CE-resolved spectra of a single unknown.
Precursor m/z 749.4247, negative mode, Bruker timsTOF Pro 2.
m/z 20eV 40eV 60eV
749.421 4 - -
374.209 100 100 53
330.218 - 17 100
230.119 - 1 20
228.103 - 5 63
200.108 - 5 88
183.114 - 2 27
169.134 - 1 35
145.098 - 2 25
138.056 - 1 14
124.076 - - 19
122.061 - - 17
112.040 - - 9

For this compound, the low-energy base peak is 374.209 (C20H28N3O4-) and the high-energy base peak is 330.218 (C19H28N3O2-).
Question: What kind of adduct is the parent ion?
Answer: [2M-H]-
Question: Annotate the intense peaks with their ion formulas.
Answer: 374.209 C20H28N3O4-; 330.218 C19H28N3O2-; 230.119 C14H16NO2-; 228.103 C14H14NO2-; 200.108 C13H14NO-; 183.114 C9H15N2O2-; 169.134 C9H17N2O-; 145.098 C6H13N2O2-
Question: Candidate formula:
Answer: C20H29N3O4
Question: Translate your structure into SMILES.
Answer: Cc1cc(C)c(N2CC(C(=O)N(CCN(C)C)CC(=O)O)CC2=O)c(C)c1
